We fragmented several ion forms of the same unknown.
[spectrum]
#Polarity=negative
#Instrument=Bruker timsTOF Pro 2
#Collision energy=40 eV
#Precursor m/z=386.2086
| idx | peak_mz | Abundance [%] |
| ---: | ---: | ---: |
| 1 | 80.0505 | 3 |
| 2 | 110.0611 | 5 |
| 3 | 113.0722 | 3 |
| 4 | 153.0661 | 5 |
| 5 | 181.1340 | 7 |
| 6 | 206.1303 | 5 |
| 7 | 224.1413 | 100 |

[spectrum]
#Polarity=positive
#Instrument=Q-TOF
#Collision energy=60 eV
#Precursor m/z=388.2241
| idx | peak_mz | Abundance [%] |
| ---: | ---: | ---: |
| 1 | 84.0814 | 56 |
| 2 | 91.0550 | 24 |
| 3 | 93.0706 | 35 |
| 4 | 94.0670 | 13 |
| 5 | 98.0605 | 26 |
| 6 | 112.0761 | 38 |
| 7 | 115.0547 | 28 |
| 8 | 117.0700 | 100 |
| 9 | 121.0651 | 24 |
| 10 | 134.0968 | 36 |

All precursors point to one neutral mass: 387.2159 from 386.2086 as [M-H]-; 387.2168 from 388.2241 as [M+H]+.
FORMULA: C21H29N3O4
FRAGMENTS: from the [M-H]- precursor, 224.1413 C11H18N3O2-, 206.1303 C11H16N3O-, 181.1340 C10H17N2O-, 153.0661 C7H9N2O2-, 110.0611 C6H8NO-
SMILES: Cc1ccc(C(CNC(=O)C2CCN(C(=O)N3CCCC3)CC2)C(=O)O)cc1
